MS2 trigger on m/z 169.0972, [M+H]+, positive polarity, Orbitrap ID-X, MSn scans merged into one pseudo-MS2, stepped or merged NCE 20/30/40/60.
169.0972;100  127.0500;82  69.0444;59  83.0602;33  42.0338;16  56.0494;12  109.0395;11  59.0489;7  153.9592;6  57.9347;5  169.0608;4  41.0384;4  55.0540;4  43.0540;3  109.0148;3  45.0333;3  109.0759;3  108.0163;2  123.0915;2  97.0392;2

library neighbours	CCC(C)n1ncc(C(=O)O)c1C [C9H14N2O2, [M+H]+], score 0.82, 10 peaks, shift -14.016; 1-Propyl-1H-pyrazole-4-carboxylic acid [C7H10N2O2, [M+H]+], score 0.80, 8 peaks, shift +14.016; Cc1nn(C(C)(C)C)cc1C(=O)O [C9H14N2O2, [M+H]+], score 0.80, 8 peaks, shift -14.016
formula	C8H12N2O2
groups	carboxylic acid, imidazole
smiles	CC(C)C(C(=O)O)n1ccnc1
